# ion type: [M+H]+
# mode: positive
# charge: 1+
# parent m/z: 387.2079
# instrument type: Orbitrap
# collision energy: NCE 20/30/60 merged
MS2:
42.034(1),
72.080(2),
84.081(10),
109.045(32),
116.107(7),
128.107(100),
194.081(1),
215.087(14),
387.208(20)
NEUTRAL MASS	386.2006
FORMULA	C22H27FN2O3
RDBE	10
GROUPS	amide; tertiary amine; benzene ring; morpholine; aryl fluoride
SMILES	CC(C)(C(=O)NCc1ccc(OCc2cccc(F)c2)cc1)N1CCOCC1
